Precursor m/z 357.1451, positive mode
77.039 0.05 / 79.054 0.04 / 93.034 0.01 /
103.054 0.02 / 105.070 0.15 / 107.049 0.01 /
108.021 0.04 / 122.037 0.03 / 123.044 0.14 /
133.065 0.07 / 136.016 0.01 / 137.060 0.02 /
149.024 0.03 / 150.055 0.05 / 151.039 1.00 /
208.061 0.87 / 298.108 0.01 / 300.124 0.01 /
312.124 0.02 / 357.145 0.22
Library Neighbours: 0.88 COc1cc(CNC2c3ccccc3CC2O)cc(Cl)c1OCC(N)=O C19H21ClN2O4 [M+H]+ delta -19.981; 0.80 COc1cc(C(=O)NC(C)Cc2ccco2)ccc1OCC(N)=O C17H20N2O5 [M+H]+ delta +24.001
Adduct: [M+H]+
Candidate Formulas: C19H20N2O5 (+1.7 ppm), C11H24N4O7S (+3.5 ppm), C19H20F4O2 (-6.0 ppm); 82 CHNOPSFCl formulas within 10 ppm
Formula: C19H20N2O5
Diagnostic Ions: 77.039 = phenyl
Groups: amide; methoxy; benzene ring
Smiles: COc1cc(C(=O)NC2COc3ccccc3C2)ccc1OCC(N)=O
Instrument: Bruker timsTOF Pro 2
Collision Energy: stepped 20/40/60 eV
Ccs: 190.3
